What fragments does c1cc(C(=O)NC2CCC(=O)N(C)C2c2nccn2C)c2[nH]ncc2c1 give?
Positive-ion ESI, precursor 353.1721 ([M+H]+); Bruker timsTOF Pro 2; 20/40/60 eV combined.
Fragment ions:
83.060 <10.8> C4H7N2+
90.034 <14.9> C6H4N+
97.076 <7.3> C5H9N2+
117.045 <26.8> C7H5N2+
145.040 <100.0> C8H5N2O+
150.103 <7.4> C8H12N3+
178.098 <8.5> C9H12N3O+
192.113 <31.2> C10H14N3O+
226.062 <7.8> C12H8N3O2+
271.119 <6.9> C14H15N4O2+
335.162 <8.4> C18H19N6O+
353.173 <72.0> C18H21N6O2+
Collision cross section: 184.2
